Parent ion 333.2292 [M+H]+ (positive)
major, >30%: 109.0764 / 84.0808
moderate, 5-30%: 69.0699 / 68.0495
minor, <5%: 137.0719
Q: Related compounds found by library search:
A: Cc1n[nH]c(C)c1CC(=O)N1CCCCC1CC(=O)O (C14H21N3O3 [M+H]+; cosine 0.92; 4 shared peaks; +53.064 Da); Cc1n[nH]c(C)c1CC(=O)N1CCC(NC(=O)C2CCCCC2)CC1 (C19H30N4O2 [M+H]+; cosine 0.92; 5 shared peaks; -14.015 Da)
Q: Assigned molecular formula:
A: C18H28N4O2
Q: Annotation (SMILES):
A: Cc1n[nH]c(C)c1CC(=O)N1CCCC(NC(=O)C2CCCC2)C1
Q: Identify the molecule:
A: N-[(3R)-1-[2-(3,5-dimethyl-1H-pyrazol-4-yl)acetyl]piperidin-3-yl]cyclopentanecarboxamide
Q: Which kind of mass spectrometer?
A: Bruker timsTOF Pro 2
Q: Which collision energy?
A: 60 eV
Q: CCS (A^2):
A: 185.5
